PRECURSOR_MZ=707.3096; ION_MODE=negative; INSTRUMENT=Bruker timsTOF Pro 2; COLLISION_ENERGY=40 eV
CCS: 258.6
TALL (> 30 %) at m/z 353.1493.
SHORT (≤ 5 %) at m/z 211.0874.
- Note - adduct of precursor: [2M-H]-
- Molecular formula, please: C20H22N2O4
- Assign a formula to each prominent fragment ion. 353.1493 C20H21N2O4-; 211.0874 C13H11N2O-
- Degree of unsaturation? 11
- Any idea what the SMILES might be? O=C(NCC1(C(=O)O)CCOCC1)c1cc(C2CC2)nc2ccccc12
- Which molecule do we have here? 4-{[(2-cyclopropylquinolin-4-yl)formamido]methyl}oxane-4-carboxylic acid
